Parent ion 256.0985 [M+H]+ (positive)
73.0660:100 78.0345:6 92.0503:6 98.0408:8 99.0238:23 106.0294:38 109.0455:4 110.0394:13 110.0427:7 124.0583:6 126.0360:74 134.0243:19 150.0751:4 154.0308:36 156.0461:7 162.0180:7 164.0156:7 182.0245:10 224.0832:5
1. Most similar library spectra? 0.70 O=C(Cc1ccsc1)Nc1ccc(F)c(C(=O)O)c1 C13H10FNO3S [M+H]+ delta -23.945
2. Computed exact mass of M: 255.0907
3. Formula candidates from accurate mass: C12H14FNO4 (+2.1 ppm), C9H15F2NO5 (-2.4 ppm), C10H11F2N5O (-7.6 ppm); 18 CHNOPSFCl formulas within 10 ppm
4. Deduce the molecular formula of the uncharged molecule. C12H14FNO4
5. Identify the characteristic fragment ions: 109.0455 = fluorobenzyl
6. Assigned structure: CCC(OC)C(=O)Nc1ccc(C(=O)O)cc1F
7. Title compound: 3-fluoro-4-(2-methoxybutanamido)benzoic acid
8. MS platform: Bruker timsTOF Pro 2
9. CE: 20/40/60 eV combined
10. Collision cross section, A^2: 156.5
